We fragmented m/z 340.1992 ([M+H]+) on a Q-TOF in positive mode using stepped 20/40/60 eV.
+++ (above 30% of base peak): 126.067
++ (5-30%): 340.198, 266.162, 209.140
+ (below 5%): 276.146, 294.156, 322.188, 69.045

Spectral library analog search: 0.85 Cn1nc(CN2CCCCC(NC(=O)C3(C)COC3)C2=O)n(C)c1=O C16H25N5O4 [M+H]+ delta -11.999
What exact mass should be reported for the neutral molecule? 339.1907
Best-fit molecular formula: C15H25N5O4
Annotated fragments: 266.162 C12H20N5O2+; 209.140 C10H17N4O+; 126.067 C5H8N3O+
Which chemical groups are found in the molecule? amide, lactam
Give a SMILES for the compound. CCOCC(=O)NC1CCCCN(Cc2nn(C)c(=O)n2C)C1=O
